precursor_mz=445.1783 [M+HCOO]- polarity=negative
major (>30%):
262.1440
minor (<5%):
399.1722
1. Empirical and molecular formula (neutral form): C22H25FN2O4
2. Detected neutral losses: CH2O2 (formic acid from the adduct) to 399.1722
3. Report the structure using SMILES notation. Cc1cccc(OCC(=O)NC2CCCC(OC(=O)Nc3ccc(F)cc3)C2)c1
4. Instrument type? Orbitrap ID-X
5. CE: NCE 15%
